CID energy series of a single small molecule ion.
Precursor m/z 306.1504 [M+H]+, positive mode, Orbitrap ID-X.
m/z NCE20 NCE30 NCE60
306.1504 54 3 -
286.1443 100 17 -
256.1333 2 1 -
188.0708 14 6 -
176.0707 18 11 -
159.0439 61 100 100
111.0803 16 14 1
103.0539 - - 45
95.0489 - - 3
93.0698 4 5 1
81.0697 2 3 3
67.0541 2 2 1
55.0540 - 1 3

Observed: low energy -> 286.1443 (C17H20NO3+) base peak; high energy -> 159.0439 (C10H7O2+) base peak.
Fragments	286.1443 C17H20NO3+, 188.0708 C11H10NO2+, 176.0707 C10H10NO2+, 159.0439 C10H7O2+, 111.0803 C7H11O+, 103.0539 C8H7+
Formula	C17H20FNO3
Smiles	c1(C(=O)NCC2(CF)CCOCC2)cc2c(C)cccc2o1
